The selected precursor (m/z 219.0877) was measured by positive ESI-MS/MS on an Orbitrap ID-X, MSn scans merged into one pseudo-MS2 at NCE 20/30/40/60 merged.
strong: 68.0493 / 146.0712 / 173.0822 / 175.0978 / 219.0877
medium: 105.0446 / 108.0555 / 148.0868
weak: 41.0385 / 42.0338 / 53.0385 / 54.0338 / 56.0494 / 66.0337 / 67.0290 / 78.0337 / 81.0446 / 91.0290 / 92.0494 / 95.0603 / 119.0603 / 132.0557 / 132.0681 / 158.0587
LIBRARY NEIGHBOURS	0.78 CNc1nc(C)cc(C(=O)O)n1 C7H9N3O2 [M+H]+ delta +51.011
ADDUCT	[M+H]+
FORMULA	C10H10N4O2
FRAGMENTS	175.0978 C9H11N4+; 173.0822 C9H9N4+; 105.0446 C6H5N2+; 81.0446 C4H5N2+; 67.0290 C3H3N2+
RDBE	8
SMILES	Cc1cnc(-c2ccn(C)n2)nc1C(=O)O
